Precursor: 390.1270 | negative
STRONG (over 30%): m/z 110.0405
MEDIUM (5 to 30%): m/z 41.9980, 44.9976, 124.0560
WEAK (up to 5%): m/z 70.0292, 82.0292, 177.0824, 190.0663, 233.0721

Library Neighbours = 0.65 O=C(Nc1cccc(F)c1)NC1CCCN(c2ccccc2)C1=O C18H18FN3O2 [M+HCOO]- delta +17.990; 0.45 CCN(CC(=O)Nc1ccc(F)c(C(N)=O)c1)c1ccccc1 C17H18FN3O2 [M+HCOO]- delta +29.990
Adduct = [M+HCOO]-
Formula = C18H17F2N3O2
Fragments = 110.0405 C6H5FN-, 82.0292 C4H4NO-, 41.9980 CNO-
Groups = lactam, urea, benzene ring, aryl fluoride
Smiles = Cc1cc(N2CCC(NC(=O)Nc3ccc(F)cc3)C2=O)ccc1F
Name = 3-[1-(4-FLUORO-3-METHYLPHENYL)-2-OXOPYRROLIDIN-3-YL]-1-(4-FLUOROPHENYL)UREA
Instrument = Orbitrap ID-X
Collision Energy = NCE 60%
